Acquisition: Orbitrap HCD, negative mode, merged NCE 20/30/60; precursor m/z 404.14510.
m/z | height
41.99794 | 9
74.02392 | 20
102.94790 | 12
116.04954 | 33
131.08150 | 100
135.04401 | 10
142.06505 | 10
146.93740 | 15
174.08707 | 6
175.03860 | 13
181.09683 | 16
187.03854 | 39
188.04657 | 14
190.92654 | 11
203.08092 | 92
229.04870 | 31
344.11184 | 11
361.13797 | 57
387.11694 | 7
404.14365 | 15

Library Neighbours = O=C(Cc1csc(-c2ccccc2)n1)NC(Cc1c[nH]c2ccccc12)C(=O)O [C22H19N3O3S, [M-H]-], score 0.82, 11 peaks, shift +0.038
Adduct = [M-H]-
Formula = C19H23N3O7
Neutral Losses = CHNO (isocyanic acid) to 361.13797
Class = Organic acids and derivatives / Carboxylic acids and derivatives
Name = EiM07-28460
Smiles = Cc1c(CCC(=O)NC(CCCNC(N)=O)C(=O)O)c(=O)oc2cc(O)ccc12
